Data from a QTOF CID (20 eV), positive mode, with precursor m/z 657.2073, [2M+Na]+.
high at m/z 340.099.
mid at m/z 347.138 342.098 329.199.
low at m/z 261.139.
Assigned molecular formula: C17H19NO3S.
